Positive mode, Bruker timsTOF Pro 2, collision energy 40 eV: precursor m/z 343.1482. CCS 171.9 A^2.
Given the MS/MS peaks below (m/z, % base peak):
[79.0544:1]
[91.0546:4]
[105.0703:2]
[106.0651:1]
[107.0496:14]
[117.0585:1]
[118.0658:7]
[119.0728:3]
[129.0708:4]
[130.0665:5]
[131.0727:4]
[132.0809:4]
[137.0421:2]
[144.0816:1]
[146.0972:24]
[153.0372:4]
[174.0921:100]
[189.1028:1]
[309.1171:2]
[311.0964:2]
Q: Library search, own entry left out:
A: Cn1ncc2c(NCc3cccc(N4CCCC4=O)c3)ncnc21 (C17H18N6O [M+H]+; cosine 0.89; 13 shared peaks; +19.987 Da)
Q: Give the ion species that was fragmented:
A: [M+H]+
Q: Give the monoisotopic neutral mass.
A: 342.1402
Q: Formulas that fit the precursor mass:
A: C19H22N2O2S (+2.1 ppm), C14H23ClN6S (+4.6 ppm), C11H18F4N6O2 (-5.3 ppm), C12H19FN8OS (+6.6 ppm); 66 CHNOPSFCl formulas within 10 ppm
Q: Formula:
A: C19H22N2O2S
Q: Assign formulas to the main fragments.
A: 174.0921 C11H12NO+; 146.0972 C10H12N+; 131.0727 C9H9N+; 130.0665 C9H8N+; 118.0658 C8H8N+
Q: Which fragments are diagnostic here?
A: 91.0546 = benzyl/tropylium
Q: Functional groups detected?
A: lactam; secondary amine; benzene ring
Q: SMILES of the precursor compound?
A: CS(=O)c1ccc(CNCc2cccc(N3CCCC3=O)c2)cc1
